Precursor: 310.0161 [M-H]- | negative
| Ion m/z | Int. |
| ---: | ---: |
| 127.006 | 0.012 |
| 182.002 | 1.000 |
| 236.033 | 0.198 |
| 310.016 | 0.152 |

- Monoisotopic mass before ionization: 311.0244
- Which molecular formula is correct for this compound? C11H10ClN5O2S
- Precursor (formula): C11H9ClN5O2S-
- Suggested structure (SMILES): Cc1n[nH]c(SCC(=O)Nc2ccc(Cl)cn2)nc1=O
- Instrument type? Orbitrap ID-X
- Collision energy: NCE 15%
